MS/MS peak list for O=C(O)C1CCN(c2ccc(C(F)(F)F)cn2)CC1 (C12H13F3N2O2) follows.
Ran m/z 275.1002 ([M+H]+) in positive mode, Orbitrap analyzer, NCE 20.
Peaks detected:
DOMINANT [>30%] at m/z 275.1002.
INTERMEDIATE [5-30%] at m/z 229.0947, 257.0895.
MINOR [<5%] at m/z 175.0479.
